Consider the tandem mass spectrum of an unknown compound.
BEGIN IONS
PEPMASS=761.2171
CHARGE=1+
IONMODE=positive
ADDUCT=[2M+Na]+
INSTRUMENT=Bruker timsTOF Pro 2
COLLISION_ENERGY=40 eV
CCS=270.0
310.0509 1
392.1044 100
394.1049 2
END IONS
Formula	C19H19N3O3S
Rdbe	12
Groups	amide, benzene ring, morpholine, thiophene
Smiles	CC1OCCN(C(=O)c2ccc3sccc3c2)C1c1nc(C2CC2)no1
